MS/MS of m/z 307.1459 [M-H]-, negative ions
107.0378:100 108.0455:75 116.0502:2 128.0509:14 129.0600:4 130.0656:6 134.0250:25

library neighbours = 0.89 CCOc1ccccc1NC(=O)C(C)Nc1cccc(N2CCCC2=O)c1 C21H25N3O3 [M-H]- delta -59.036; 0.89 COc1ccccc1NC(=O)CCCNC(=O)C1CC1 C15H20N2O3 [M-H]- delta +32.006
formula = C19H20N2O2
smiles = CCCOc1ccccc1NC(=O)Cc1c[nH]c2ccccc12
instrument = Bruker timsTOF Pro 2
collision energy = 60 eV
ccs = 171.0
